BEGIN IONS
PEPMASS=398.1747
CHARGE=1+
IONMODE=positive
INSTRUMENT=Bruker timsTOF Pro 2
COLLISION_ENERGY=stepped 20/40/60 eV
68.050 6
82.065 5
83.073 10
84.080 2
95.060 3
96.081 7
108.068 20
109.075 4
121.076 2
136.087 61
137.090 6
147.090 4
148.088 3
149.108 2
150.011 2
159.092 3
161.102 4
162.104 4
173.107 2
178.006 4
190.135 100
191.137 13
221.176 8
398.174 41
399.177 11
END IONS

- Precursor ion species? [M+H]+
- Provide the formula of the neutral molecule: C21H24ClN5O
- Structure, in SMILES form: Cc1cc(CN2CCC(N(C)C(=O)c3[nH]c4ccccc4c3Cl)CC2)ncn1
